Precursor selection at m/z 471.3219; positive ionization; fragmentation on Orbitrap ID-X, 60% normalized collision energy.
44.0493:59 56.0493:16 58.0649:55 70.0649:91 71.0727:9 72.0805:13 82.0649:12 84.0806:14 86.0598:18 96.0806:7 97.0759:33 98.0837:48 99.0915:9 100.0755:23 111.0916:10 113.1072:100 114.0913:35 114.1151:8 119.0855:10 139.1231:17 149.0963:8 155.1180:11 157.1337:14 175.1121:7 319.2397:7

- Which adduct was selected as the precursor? [M+H]+
- Formula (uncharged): C28H42N2O4
- Elemental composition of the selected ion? C28H43N2O4+
- MS2 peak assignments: 113.1072 C6H13N2+, 98.0837 C5H10N2+, 70.0649 C4H8N+, 58.0649 C3H8N+, 44.0493 C2H6N+
- Top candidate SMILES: Cc1cc(C)c(OCC(O)CN2CCN(CC(O)COc3c(C)cc(C)cc3C)CC2)c(C)c1
